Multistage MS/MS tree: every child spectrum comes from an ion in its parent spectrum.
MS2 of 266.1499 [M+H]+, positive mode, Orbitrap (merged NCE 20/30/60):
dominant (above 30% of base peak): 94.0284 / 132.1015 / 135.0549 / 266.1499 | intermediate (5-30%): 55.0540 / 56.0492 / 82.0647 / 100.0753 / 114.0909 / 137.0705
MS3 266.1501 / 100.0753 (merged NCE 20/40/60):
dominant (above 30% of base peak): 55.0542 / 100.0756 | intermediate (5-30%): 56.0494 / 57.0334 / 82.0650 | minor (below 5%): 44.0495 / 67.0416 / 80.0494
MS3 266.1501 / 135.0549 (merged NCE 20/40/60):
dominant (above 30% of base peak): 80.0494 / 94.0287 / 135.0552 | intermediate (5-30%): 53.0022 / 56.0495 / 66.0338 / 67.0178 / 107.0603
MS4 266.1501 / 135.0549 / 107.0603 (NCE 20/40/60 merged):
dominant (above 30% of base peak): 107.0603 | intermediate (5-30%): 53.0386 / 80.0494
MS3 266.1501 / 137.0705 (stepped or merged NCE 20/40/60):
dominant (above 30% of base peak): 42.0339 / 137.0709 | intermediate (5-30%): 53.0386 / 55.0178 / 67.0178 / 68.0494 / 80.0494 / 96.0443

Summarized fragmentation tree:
C13H20N3O3+, minus C8H10N2O2 gives C5H10NO+
C13H20N3O3+, minus C6H13NO2 gives C7H7N2O+, minus CO gives C6H7N2+
C13H20N3O3+, minus C6H11NO2 gives C7H9N2O+
State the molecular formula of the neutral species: C13H19N3O3. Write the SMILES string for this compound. COC1CC(CO)N(C(=O)c2cnc(C)nc2C)C1.
